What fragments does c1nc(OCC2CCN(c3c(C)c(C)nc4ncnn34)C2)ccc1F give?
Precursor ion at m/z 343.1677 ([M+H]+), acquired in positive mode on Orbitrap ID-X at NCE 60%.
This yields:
HIGH, 30-100%: m/z 67.0541 [C5H7+],114.0349 [C5H5FNO+],176.0931 [C8H10N5+]
MID, 5-30%: m/z 65.0385 [C5H5+],81.0446,109.0508,122.0712,149.0821 [C7H9N4+],164.0931 [C7H10N5+],180.0821 [C10H11FNO+],202.1088 [C10H12N5+],230.1403 [C12H16N5+]
LOW, 0-5%: m/z 55.0542 [C4H7+],131.0729,134.0712,140.0819
